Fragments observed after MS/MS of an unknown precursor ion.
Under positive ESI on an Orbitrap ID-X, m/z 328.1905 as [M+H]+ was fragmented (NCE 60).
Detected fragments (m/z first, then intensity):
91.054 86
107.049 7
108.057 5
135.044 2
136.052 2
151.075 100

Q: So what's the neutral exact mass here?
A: 327.1834
Q: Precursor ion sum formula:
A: C20H26NO3+
Q: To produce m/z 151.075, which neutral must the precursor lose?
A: C11H15NO
Q: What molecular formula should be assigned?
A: C20H25NO3
Q: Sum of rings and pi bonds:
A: 9
Q: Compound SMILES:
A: COc1ccc(CC(=O)NCCCCc2ccccc2)cc1OC
